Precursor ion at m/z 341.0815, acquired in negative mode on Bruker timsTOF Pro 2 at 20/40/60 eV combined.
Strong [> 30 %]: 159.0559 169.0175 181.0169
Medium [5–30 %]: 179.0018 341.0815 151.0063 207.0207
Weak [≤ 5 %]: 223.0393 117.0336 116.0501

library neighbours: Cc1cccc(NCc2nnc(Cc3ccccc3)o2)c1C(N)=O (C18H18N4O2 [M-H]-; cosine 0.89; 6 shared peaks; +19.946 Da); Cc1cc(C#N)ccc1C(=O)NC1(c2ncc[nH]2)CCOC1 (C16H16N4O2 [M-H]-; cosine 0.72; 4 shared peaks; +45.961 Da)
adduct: [M-H]-
candidate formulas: C17H15ClN4O2 (+1.2 ppm), C11H19FN2O7S (-2.7 ppm), C10H12ClFN10O (+5.7 ppm); 103 CHNOPSFCl formulas within 10 ppm
formula: C17H15ClN4O2
groups: amide; aniline nitrogen; benzene ring; aryl chloride
smiles: NC(=O)c1cc(Cl)ccc1NCc1nnc(Cc2ccccc2)o1
